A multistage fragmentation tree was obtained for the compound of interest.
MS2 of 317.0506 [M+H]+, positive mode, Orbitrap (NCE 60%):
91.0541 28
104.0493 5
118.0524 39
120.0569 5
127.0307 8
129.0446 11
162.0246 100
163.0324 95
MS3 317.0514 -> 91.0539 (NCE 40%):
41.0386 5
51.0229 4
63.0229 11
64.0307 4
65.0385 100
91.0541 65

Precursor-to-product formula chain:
C16H14ClN2OS+ -(C9H7ClN2OS)-> C7H7+
1. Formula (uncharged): C16H13ClN2OS
2. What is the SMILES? Clc1ccc(OCCSc2ncnc3ccccc23)cc1
